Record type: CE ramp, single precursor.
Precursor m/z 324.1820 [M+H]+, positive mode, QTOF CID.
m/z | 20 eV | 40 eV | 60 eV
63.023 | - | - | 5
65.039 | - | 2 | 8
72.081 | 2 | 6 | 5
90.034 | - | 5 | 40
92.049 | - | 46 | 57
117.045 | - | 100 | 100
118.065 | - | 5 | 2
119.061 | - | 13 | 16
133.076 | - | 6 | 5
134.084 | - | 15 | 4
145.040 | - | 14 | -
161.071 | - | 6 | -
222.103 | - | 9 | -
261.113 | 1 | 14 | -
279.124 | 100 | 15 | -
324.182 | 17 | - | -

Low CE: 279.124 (C16H15N4O+) most intense. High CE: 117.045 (C7H5N2+) most intense.
FRAGMENTS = 279.124 C16H15N4O+, 261.113 C16H13N4+, 145.040 C8H5N2O+, 134.084 C8H10N2+, 119.061 C7H7N2+, 117.045 C7H5N2+, 92.049 C6H6N+, 90.034 C6H4N+
FORMULA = C18H21N5O
SMILES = Cc1nc(C(=O)N(CCN(C)C)Cc2ccccn2)ccc1C#N
